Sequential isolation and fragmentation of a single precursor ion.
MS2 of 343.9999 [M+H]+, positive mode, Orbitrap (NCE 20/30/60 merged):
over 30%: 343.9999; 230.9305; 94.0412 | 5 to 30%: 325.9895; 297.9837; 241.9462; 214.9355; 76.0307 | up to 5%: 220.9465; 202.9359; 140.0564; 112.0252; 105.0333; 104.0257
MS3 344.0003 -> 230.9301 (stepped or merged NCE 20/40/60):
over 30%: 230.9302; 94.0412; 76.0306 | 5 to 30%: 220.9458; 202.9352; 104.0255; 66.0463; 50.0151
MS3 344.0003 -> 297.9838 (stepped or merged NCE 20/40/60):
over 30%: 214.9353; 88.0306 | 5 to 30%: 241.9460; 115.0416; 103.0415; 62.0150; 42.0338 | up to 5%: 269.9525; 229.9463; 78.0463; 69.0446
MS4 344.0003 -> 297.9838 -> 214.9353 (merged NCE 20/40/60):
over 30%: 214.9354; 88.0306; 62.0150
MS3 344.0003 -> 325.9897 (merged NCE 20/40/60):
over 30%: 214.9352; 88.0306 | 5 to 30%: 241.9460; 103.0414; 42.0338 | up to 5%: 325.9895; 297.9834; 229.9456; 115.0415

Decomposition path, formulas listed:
C10H11IN5O+ -(C3H7N5)-> C7H4IO+
C10H11IN5O+ -(H2N2O)-> C10H9IN3+ -(C3H5N3)-> C7H4I+
C10H11IN5O+ -(H2O)-> C10H9IN5+
Q: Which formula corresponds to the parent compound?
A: C10H10IN5O
Q: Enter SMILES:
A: c1ccc(I)c(C(=O)Nc2nnn(CC)n2)c1
